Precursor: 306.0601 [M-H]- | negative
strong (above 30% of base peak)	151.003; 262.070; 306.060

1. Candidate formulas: C15H14FNO3S (-1.5 ppm), C7H13ClF3N5O3 (+4.8 ppm), C7H15F2N3O6S (+7.9 ppm), C7H19ClFN5OS2 (-9.7 ppm); 60 CHNOPSFCl formulas within 10 ppm
2. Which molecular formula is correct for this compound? C15H14FNO3S
3. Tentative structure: O=C(O)C1CCCN(C(=O)c2cc3cc(F)ccc3s2)C1
4. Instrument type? Bruker timsTOF Pro 2
5. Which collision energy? 20 eV
6. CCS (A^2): 181.6
